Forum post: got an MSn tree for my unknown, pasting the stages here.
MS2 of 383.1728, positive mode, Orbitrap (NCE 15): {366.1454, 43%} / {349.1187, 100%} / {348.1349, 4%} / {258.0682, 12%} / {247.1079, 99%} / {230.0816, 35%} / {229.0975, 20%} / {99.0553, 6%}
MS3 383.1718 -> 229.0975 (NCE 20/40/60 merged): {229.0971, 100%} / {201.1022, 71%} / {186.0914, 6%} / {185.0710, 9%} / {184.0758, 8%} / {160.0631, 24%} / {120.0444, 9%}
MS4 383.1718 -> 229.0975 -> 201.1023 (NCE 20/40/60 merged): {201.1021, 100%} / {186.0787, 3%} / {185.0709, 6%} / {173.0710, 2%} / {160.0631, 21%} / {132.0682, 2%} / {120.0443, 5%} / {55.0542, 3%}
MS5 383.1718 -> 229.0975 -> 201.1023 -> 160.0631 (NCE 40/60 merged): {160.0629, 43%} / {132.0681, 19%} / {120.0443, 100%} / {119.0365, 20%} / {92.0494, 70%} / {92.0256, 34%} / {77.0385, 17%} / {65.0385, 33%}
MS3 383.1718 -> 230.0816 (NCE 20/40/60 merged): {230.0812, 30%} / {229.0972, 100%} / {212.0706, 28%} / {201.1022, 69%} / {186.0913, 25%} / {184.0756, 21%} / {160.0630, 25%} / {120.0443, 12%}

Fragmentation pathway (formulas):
C20H23N4O4+ -(C7H10N2O2)-> C13H13N2O2+ -(CO)-> C12H13N2O+ -(C3H5)-> C9H8N2O+
C20H23N4O4+ -(C7H11N3O)-> C13H12NO3+
Precursor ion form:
[M+H]+
Which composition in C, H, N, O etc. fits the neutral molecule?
C20H22N4O4
Elucidated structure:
C(CCC(=O)Nc1ccccc1C(N)=O)CC(=O)Nc1ccccc1C(N)=O
